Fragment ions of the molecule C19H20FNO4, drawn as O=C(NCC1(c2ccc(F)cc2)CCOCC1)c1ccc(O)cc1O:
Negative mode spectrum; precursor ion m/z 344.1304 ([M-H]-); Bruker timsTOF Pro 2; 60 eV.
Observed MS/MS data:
135.008 | 100; 91.020 | 57; 136.016 | 21; 164.037 | 19; 109.029 | 14; 147.061 | 9; 166.051 | 7; 165.044 | 7; 121.028 | 6; 157.067 | 5; 159.066 | 5; 159.063 | 4; 108.022 | 4; 93.034 | 4; 121.031 | 4
Ion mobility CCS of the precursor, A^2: 181.4
